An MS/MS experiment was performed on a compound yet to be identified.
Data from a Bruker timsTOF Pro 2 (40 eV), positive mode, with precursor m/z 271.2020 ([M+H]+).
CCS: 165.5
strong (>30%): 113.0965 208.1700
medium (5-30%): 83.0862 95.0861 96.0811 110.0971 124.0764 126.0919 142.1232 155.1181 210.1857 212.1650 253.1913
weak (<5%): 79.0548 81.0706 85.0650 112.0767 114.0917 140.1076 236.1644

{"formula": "C14H26N2O3", "smiles": "C(C(N)=O)C1(O)CCCN(CCC2CCOCC2)C1"}
